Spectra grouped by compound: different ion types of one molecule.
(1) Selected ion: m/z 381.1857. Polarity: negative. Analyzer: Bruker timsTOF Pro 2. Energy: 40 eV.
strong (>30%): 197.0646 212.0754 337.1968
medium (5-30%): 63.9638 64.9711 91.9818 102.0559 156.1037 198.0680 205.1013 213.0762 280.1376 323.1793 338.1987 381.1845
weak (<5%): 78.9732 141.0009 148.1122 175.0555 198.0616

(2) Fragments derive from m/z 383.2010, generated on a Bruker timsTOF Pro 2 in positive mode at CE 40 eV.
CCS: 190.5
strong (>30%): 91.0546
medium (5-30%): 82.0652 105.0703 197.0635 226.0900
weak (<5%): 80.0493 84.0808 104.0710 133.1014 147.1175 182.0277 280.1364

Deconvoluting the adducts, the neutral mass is 382.1930 from 381.1857 as [M-H]-, 382.1937 from 383.2010 as [M+H]+.
1. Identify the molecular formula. C19H30N2O4S
2. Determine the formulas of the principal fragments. from the [M+H]+ precursor, 226.0900 C11H16NO2S+; 197.0635 C10H13O2S+; 133.1014 C10H13+; 82.0652 C5H8N+
3. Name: 2-{[1-(2-tert-butylbenzenesulfonyl)piperidin-4-yl](ethyl)amino}acetic acid
4. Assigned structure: CCN(CC(=O)O)C1CCN(S(=O)(=O)c2ccccc2C(C)(C)C)CC1
